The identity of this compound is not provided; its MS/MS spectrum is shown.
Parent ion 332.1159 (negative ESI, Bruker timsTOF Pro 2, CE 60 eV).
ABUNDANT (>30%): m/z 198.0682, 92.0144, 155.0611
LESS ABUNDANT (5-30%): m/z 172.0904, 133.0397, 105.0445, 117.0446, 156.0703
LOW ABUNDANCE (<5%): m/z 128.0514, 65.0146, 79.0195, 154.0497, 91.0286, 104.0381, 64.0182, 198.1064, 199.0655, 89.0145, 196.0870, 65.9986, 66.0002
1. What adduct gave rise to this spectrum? [M-H]-
2. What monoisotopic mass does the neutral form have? 333.1226
3. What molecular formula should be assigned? C18H15N5O2
4. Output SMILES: Cc1cnc(-c2cccc(NC(=O)c3cc(-c4ccco4)[nH]n3)c2)[nH]1
